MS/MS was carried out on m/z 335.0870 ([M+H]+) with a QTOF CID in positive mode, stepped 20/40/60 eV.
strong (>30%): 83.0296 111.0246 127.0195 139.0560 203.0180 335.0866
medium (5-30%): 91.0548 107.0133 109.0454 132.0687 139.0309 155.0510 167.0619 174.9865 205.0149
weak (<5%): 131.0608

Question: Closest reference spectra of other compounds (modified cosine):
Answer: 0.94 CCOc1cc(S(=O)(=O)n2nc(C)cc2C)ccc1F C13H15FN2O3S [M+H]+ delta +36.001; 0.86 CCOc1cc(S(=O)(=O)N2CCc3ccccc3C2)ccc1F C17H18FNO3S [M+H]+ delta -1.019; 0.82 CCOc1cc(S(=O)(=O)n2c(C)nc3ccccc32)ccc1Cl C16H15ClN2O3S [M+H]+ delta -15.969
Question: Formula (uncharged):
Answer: C16H15FN2O3S
Question: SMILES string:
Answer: CCOc1cc(S(=O)(=O)n2c(C)nc3ccccc32)ccc1F
